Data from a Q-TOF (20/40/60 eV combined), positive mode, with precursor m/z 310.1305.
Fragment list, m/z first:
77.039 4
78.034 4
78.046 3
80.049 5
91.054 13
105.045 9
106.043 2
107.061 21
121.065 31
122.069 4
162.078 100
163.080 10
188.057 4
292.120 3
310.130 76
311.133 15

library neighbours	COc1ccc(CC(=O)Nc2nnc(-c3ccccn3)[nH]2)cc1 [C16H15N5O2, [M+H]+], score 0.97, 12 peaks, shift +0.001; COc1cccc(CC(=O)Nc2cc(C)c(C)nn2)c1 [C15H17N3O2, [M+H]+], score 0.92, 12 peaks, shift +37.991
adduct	[M+H]+
formula	C16H15N5O2
fragments	292.120 C16H14N5O+, 188.057 C8H6N5O+, 162.078 C7H8N5+, 121.065 C8H9O+, 91.054 C7H7+, 80.049 C5H6N+, 78.034 C5H4N+, 77.039 C6H5+
neutral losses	H2O (water) to 292.120
rdbe	12
smiles	c1ccc(-c2nnc(NC(=O)Cc3cccc(OC)c3)[nH]2)nc1
